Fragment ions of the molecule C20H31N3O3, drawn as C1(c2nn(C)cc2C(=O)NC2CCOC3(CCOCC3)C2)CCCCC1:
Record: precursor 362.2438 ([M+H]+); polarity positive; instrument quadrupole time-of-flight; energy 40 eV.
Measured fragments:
peaks = [(79.0541, 3), (81.0699, 6), (82.0287, 5), (83.0604, 5), (91.0542, 3), (107.0856, 8), (109.0401, 20), (125.0967, 5), (126.0667, 8), (165.1394, 13), (173.1082, 20), (177.1031, 4), (191.1186, 100), (208.1449, 27), (234.1601, 4), (362.2436, 42)]
